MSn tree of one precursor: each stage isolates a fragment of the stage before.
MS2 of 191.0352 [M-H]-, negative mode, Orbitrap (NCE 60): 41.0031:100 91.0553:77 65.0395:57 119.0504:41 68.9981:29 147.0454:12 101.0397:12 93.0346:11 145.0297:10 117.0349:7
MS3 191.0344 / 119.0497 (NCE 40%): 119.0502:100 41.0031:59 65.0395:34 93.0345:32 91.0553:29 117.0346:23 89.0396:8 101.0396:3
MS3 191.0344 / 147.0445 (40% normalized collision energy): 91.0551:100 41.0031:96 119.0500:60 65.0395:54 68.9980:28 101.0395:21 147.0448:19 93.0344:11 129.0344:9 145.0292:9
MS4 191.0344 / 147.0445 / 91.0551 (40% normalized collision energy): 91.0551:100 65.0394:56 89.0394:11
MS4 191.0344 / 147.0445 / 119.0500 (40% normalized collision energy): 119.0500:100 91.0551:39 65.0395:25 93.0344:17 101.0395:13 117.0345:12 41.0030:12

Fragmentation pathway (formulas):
C10H7O4-, minus C2O3 gives C8H7O-
C10H7O4-, minus CO2 gives C9H7O2-, minus C2O2 gives C7H7-
C10H7O4-, minus CO2 gives C9H7O2-, minus CO gives C8H7O-
What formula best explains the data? C10H8O4
Connectivity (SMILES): O=C(O)C1=Cc2cccc(O)c2OC1
